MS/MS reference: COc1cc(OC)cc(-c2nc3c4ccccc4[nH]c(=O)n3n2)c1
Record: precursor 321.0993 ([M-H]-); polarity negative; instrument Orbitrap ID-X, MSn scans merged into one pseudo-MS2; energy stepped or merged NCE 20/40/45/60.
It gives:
321.0991:61 306.0757:100 305.0678:13 277.0727:10 263.0572:46 248.0700:11 235.0509:4 207.0561:8 156.0329:28 44.9980:4
